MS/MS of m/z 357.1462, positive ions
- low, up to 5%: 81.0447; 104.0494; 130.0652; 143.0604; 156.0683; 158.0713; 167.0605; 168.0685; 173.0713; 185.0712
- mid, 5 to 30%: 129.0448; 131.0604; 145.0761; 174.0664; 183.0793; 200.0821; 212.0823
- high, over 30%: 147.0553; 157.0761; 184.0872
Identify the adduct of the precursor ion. [M+H]+
Formula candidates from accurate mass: C18H25ClO5 (-0.4 ppm), C20H16N6O (+1.0 ppm), C13H22F2N2O7 (-1.6 ppm), C10H25N6O4PS (-1.8 ppm), C17H17FN6O2 (-2.2 ppm); 42 CHNOPSFCl formulas within 5 ppm
Proposed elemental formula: C20H16N6O
Q: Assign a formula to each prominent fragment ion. 184.0872 C11H10N3+; 157.0761 C10H9N2+; 131.0604 C8H7N2+
Compound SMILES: O=c1ccc(-c2ccncc2)nn1C1CN(c2cnc3ccccc3n2)C1
Which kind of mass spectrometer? Orbitrap ID-X
Which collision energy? NCE 60%
